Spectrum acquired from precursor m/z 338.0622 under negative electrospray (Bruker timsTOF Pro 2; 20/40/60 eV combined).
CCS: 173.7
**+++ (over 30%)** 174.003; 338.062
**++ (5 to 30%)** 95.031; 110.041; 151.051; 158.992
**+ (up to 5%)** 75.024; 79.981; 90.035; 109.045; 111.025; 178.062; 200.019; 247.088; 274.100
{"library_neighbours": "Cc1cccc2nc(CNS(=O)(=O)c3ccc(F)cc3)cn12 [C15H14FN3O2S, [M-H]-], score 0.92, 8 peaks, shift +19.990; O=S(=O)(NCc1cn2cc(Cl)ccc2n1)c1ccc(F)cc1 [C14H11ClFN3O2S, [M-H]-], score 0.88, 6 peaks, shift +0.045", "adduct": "[M-H]-", "neutral_mass": "339.0689", "formula": "C14H14FN3O4S", "smiles": "COC(=O)c1cc(C2CN(S(=O)(=O)c3cccc(F)c3)C2)n[nH]1"}
